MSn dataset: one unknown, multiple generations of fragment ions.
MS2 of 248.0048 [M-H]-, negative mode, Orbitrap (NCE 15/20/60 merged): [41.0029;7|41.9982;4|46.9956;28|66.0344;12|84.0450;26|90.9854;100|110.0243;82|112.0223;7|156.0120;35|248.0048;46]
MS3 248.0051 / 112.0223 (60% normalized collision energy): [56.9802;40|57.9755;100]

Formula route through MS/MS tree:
C8H10NO4S2-, minus C3H4O4S gives C5H6NS-
1. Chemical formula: C8H11NO4S2
2. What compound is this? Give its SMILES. O=C(O)CSCC(=O)NC1CCSC1=O
3. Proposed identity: Erdosteine
